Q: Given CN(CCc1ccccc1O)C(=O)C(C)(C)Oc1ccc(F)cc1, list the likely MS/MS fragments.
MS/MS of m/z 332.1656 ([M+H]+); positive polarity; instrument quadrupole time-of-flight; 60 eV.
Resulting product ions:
72.081 (257, C4H10N+), 77.039 (894, C6H5+), 86.097 (38, C5H12N+), 91.055 (829), 93.071 (429), 95.030 (31, C6H4F+), 102.047 (45, C8H6+), 102.092 (98, C5H12NO+), 103.055 (993), 107.051 (30), 117.058 (24), 119.050 (96), 120.057 (66, C8H8O+), 121.066 (999), 132.081 (27, C9H10N+), 135.069 (68)
Ion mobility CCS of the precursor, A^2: 174.2
